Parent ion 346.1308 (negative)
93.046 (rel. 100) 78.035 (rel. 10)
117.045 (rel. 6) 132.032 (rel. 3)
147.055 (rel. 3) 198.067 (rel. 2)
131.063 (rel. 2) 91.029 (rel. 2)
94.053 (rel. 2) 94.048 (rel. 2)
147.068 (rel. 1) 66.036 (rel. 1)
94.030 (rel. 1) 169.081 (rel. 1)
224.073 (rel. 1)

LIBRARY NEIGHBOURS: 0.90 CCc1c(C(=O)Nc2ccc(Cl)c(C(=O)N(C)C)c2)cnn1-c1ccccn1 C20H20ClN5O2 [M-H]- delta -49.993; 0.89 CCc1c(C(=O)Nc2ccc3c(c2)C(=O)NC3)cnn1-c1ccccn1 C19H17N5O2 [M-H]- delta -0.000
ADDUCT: [M-H]-
FORMULA: C19H17N5O2
RDBE: 14
SMILES: CCc1c(C(=O)Nc2ccc3nc(C)oc3c2)cnn1-c1ccccn1
INSTRUMENT: Bruker timsTOF Pro 2
COLLISION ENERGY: 60 eV
CCS: 191.1
